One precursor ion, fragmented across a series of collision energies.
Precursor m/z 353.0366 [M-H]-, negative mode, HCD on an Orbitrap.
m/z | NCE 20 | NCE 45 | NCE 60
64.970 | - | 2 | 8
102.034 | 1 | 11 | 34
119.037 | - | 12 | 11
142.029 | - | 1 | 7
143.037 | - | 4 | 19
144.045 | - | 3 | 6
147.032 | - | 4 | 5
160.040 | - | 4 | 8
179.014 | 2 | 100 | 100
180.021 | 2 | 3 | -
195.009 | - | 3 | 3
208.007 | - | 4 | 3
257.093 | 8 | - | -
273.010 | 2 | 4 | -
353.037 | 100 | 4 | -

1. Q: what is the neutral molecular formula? C15H15ClN2O4S
2. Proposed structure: CN(Cc1ccco1)S(=O)(=O)c1cc2c(cc1Cl)CCC(=O)N2
